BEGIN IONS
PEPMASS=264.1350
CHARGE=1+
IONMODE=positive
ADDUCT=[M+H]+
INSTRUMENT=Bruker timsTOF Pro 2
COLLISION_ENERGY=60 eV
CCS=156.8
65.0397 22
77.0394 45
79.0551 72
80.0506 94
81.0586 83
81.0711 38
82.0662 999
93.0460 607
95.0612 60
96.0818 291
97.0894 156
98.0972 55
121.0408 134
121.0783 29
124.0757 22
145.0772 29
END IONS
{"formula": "C13H17N3O3", "smiles": "Cc1ccc(C(=O)N2CCCC(C)(C(=O)O)C2)nn1"}
